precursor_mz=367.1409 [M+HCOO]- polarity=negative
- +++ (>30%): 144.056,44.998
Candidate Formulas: C18H18N4O2 (-0.9 ppm), C15H22ClF3N2 (+1.0 ppm), C12H23ClF4N2O (-2.5 ppm), C12H24Cl2N6 (-3.9 ppm), C15H19FN4O3 (-4.4 ppm); 20 CHNOPSFCl formulas within 5 ppm
Formula: C18H18N4O2
Rdbe: 12
Groups: amide; methoxy; benzene ring; pyridine; imidazole
Smiles: COc1ccc(C(=O)NCCn2ccnc2-c2cccnc2)cc1
Instrument: Orbitrap ID-X
Collision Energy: NCE 60
